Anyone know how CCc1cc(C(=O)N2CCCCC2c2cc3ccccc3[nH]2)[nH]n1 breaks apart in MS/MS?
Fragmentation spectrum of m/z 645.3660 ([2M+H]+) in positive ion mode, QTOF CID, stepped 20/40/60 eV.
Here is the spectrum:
strong (>30%): 184.112 206.130 323.187
medium (5-30%): 123.053
Collision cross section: 236.6
